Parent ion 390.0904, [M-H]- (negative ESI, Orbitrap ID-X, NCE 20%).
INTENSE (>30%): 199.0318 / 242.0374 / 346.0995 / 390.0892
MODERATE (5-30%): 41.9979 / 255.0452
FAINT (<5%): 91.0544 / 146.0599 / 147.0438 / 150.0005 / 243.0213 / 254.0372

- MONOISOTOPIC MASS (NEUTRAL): 391.0991
- The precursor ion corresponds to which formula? C21H16N3O3S-
- Which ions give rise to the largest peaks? 346.0995 C20H16N3OS-; 146.0599 C9H8NO-; 41.9979 CNO-
- Characteristic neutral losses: CO2 (carbon dioxide) to 346.0995
- Class-specific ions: 41.9979 = cyanate
- Give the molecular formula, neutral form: C21H17N3O3S
- How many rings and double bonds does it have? 15
- Substructures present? carboxylic acid, amide, benzene ring, thiazole
- Compound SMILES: O=C(NC(Cc1ccccc1)C(=O)O)c1ccc2nc(-n3cccc3)sc2c1
